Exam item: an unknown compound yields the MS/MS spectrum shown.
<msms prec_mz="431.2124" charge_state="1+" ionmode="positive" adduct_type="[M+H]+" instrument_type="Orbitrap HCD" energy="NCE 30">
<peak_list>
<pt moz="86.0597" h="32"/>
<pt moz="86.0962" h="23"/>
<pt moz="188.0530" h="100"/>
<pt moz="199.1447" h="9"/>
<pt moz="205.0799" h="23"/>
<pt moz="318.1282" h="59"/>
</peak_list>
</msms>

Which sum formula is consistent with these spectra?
C22H30N4O3S
Output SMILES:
Cc1ncsc1-c1ccc(CNC(=O)C2CC(O)CN2C(=O)C(N)C(C)(C)C)cc1
